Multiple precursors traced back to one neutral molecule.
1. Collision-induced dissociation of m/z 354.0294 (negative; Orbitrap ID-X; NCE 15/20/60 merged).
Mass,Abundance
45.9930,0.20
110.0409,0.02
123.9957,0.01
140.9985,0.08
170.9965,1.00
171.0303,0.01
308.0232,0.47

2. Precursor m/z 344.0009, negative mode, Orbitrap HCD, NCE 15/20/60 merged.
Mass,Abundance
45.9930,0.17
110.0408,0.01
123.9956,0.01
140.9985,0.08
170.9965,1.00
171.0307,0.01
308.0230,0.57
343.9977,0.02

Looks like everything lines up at 309.0312 from 354.0294 as [M+HCOO]-, 309.0315 from 344.0009 as [M+Cl]- neutral.
{"formula": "C13H9ClFN3O3", "fragments": "from the [M+HCOO]- precursor, 308.0232 C13H8ClFN3O3-; 170.9965 C6H4ClN2O2-; 45.9930 NO2-", "name": "DTHIB", "smiles": "c1cc(NC(=O)Nc2ccc(Cl)c([N+](=O)[O-])c2)ccc1F"}
